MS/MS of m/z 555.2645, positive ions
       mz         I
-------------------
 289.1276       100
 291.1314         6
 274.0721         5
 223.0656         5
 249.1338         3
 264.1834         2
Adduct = [2M+Na]+
Formula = C12H18N4O3
Fragments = 289.1276 C12H18N4NaO3+
Rdbe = 6
Instrument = Bruker timsTOF Pro 2
Collision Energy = 40 eV
Ccs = 220.9
